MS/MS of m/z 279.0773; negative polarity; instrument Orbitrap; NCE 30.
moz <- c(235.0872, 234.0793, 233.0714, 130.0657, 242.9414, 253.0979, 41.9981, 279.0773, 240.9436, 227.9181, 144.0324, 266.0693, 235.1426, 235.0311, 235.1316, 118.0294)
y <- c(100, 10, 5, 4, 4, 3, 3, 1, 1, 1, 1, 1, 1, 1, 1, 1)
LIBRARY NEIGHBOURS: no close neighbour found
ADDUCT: [M-H]-
FORMULA: C16H12N2O3
FRAGMENTS: 235.0872 C15H11N2O-, 234.0793 C15H10N2O-, 233.0714 C15H9N2O-
GROUPS: carboxylic acid, benzene ring
SMILES: Cc1ccc(-c2noc(-c3ccc(C(=O)O)cc3)n2)cc1
